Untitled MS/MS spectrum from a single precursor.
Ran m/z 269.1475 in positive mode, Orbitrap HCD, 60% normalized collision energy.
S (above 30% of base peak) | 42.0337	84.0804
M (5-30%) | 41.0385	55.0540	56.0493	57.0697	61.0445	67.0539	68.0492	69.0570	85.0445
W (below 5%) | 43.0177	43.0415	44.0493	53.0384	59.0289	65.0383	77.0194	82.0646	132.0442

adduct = [M+H]+
formula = C11H19F3N2O2
smiles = CCC1(O)CN(C(=O)NC(C(C)C)C(F)(F)F)C1
